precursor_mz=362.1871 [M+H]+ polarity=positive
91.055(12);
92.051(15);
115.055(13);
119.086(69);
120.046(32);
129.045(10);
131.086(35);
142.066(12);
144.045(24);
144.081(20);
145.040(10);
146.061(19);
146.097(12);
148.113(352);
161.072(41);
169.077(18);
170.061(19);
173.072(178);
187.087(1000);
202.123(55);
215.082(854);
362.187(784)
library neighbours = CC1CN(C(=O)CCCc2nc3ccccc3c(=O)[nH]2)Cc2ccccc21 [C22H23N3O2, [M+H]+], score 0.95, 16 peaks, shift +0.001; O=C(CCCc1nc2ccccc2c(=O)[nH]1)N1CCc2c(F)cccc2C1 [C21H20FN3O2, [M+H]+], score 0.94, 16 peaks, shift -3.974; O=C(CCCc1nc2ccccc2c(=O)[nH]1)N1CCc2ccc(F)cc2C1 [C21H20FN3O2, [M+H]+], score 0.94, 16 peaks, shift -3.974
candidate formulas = C22H23N3O2 (+2.2 ppm), C10H29FN7O2PS (-7.4 ppm), C20H22F3N3 (+9.0 ppm); 57 CHNOPSFCl formulas within 10 ppm
formula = C22H23N3O2
groups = amide; benzene ring; pyrimidine
smiles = Cc1cccc2c1CCN(C(=O)CCCc1nc3ccccc3c(=O)[nH]1)C2
instrument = Bruker timsTOF Pro 2
collision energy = 20/40/60 eV combined
ccs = 193.4
